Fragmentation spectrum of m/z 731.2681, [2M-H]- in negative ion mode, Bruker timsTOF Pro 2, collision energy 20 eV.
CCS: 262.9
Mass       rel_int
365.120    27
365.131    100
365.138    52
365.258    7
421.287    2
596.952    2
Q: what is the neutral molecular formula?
C16H22N4O4S
